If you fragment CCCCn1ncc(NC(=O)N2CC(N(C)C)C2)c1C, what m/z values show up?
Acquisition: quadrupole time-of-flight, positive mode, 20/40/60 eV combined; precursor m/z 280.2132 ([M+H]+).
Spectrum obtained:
[81.0454,0.03] (C4H5N2+)
[84.0813,0.26] (C5H10N+)
[101.1079,0.08] (C5H13N2+)
[124.0513,0.37] (C5H6N3O+)
[127.0874,0.14] (C6H11N2O+)
[152.1188,0.02] (C8H14N3+)
[180.1141,1.00] (C9H14N3O+)
[235.1560,0.03] (C12H19N4O+)
[280.2143,0.36] (C14H26N5O+)
